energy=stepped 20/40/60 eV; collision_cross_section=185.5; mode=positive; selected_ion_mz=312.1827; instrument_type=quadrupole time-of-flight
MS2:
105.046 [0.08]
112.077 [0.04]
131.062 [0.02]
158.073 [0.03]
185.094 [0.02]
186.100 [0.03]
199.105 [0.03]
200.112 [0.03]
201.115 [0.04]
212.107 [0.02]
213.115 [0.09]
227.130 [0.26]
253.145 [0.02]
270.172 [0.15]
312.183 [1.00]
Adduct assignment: [M+H]+
Parent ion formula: C17H22N5O+
m/z 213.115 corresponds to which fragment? C12H13N4+
What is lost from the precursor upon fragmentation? C2H2O (ketene) to 270.172
Which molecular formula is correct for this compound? C17H21N5O
Which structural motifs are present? amide; aniline nitrogen; pyridine; piperazine; pyrimidine
Write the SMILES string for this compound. CCc1cc(N2CCN(C(C)=O)CC2)nc(-c2ccncc2)n1
